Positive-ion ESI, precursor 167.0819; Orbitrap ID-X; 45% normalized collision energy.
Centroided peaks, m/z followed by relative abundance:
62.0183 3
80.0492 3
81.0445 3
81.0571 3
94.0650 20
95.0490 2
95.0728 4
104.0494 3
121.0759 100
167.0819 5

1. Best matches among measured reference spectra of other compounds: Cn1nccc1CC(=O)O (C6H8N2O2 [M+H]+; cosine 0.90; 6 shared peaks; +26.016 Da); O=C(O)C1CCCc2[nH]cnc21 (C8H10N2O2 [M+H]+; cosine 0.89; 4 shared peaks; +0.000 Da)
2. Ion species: [M+H]+
3. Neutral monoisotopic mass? 166.0742
4. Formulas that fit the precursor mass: C8H10N2O2 (+2.4 ppm), C5H11FN2O3 (-4.5 ppm)
5. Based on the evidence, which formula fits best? C8H10N2O2
6. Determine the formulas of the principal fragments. 121.0759 C7H9N2+, 94.0650 C6H8N+, 81.0445 C4H5N2+
7. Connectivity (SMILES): O=C(O)C1CCCc2[nH]ncc21
